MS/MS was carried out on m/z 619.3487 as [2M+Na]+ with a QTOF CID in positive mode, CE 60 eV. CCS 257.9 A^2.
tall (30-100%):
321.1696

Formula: C17H22N4O
Fragments: 321.1696 C17H22N4NaO+
Rdbe: 9
